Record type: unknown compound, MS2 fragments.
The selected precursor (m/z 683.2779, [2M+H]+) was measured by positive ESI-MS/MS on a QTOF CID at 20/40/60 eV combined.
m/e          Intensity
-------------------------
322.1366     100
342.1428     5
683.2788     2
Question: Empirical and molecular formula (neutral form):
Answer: C16H18F3N3O2
Question: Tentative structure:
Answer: O=C1CCC(C(=O)N2CCN(c3ccc(C(F)(F)F)cc3)CC2)N1
